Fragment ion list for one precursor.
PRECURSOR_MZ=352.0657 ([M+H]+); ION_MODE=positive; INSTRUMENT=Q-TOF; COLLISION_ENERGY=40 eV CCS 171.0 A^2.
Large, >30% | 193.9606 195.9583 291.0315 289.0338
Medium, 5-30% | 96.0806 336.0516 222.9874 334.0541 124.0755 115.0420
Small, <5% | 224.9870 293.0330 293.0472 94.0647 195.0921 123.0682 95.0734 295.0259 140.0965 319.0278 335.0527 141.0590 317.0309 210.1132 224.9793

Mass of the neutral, [M+H]+ basis: 352.0657 - 1.0073 = 351.0584 Da
Elemental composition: C15H18BrN3O2, +0.5 ppm, RDBE 8.
What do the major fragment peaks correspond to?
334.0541 C15H17BrN3O+, loss of water (H2O)
289.0338 C14H14BrN2+, loss of CH5NO2
222.9874 C9H8BrN2+, loss of C6H11NO2
195.0921 C13H11N2+, loss of C2H8BrNO2
193.9606 C8H5BrN+, loss of C7H14N2O2
124.0755 C7H10NO+, loss of C8H9BrN2O
115.0420 C8H5N+, loss of C7H14BrN2O2
96.0806 C6H10N+, loss of C9H9BrN2O2
94.0647 C6H8N+, loss of C9H11BrN2O2
Pieces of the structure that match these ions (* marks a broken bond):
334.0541 *C1(CC(N)=O)CCCN(Cc2ccc(C#N)cc2Br)C1
289.0338 *CC1(*)CCCN(Cc2ccc(C#N)cc2Br)C1
193.9606 *Cc1ccc(C#N)cc1Br
124.0755 *CN1CCCC(O)(C*)C1
The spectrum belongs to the C15H18BrN3O2 compound N#Cc1ccc(CN2CCCC(O)(CC(N)=O)C2)c(Br)c1.
Mirror-image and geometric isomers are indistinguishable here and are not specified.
